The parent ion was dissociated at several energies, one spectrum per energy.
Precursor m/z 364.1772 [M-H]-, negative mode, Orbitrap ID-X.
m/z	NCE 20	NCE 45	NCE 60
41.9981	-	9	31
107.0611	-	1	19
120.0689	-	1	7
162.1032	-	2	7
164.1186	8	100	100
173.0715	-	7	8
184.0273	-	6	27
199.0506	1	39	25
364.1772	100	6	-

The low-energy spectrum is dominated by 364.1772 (C20H22N5O2-), the high-energy spectrum by 164.1186 (C9H14N3-).
- Give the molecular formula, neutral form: C20H23N5O2
- Enter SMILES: Cc1[nH]ncc1C1CCN(C(=O)Nc2ccc3ccc(=O)n(C)c3c2)CC1
